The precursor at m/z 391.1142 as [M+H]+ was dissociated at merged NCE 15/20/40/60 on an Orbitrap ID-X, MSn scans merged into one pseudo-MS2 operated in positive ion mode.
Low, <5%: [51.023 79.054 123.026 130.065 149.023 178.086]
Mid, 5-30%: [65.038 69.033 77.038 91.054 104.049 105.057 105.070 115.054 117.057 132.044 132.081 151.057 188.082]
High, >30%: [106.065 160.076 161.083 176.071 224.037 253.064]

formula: C19H22N2O3S2
fragments: 224.037 C10H10NO3S+; 160.076 C10H10NO+; 106.065 C7H8N+
smiles: O=C1CCCN1c1ccc(S(=O)(=O)NCc2csc3c2CCCC3)cc1
